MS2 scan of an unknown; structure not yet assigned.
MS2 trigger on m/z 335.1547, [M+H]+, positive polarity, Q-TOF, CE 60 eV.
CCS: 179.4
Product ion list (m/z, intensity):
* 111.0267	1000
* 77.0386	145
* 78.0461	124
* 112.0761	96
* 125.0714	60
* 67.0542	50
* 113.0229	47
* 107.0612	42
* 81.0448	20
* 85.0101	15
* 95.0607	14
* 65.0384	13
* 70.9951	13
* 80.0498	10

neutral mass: 334.1463
precursor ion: C16H23N4O2S+
fragments: 125.0714 C6H9N2O+; 112.0761 C6H10NO+; 111.0267 C6H7S+; 107.0612 C6H7N2+; 67.0542 C5H7+
formula: C16H22N4O2S
rdbe: 8
groups: amide, tertiary amine, morpholine, thiophene, pyrazole
smiles: Cc1ccc(CNC(=O)CN2CCOC(Cn3cccn3)C2)s1
